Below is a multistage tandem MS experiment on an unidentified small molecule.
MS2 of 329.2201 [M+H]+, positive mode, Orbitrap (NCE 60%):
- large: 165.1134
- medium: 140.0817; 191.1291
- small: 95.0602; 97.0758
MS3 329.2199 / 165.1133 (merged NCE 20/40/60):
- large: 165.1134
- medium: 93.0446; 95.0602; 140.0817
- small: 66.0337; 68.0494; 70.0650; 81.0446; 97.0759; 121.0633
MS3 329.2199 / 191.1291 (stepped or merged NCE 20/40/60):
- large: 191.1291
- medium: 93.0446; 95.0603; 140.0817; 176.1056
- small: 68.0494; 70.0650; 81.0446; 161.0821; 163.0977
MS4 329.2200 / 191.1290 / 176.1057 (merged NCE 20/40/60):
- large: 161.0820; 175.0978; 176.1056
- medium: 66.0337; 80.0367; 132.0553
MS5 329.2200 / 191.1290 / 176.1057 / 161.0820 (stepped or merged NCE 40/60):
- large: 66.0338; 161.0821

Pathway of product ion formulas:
C16H25N8+, minus C8H12N4 gives C8H13N4+
C16H25N8+, minus C6H10N4 gives C10H15N4+, minus CH3 gives C9H12N4+, minus CH3 gives C8H9N4+
{"formula": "C16H24N8", "smiles": "CN(C)c1ccnc(N2CCN(c3nccc(N(C)C)n3)CC2)n1"}
